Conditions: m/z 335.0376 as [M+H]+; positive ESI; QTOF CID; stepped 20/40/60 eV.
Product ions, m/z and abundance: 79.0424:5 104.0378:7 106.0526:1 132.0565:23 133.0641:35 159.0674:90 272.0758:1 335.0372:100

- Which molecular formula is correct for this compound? C14H11ClN4O2S
- Enter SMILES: O=S(=O)(Nc1cnccc1-n1cccn1)c1ccccc1Cl
